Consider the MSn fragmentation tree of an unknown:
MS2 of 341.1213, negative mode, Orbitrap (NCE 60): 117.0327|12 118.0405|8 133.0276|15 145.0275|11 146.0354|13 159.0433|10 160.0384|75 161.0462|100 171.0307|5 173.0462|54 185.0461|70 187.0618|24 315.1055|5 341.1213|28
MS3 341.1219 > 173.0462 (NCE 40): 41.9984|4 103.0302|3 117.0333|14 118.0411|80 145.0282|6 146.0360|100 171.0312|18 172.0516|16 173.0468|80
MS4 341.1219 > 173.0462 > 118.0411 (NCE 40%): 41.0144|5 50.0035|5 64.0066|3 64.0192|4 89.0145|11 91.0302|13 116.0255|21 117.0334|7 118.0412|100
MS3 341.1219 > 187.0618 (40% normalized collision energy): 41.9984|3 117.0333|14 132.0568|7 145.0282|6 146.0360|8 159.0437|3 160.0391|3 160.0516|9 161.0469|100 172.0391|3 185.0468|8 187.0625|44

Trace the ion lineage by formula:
C18H15F2N4O- -(C10H10F2)-> C8H5N4O- -(C2HNO)-> C6H4N3-
C18H15F2N4O- -(C9H8F2)-> C9H7N4O-
Adduct: [M-H]-
Formula: C18H16F2N4O
Smiles: O=c1[nH]cnc2c(N3CCC(c4ccc(F)c(F)c4)CC3)nccc12
